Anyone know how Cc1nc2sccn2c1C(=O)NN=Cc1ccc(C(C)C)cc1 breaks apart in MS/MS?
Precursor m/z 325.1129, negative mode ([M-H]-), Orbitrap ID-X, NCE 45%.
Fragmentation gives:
BIG PEAKS (above 30% of base peak)	41.9980 [CNO-]; 57.9750; 137.0168 [C6H5N2S-]
MID-SIZE PEAKS (5-30%)	110.0059; 121.9936 [C5H2N2S-]; 135.0013 [C6H3N2S-]; 159.0804; 162.0118 [C7H4N3S-]; 179.0146 [C7H5N3OS-]
